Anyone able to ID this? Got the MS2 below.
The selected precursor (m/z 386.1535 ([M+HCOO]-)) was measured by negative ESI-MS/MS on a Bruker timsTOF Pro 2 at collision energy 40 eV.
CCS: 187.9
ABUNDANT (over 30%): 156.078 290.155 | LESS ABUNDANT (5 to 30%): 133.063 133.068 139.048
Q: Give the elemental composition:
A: C16H21F2N3O3
Q: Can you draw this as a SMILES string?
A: CCC(NC(=O)N1CCN(C)C(=O)C1)c1ccccc1OC(F)F
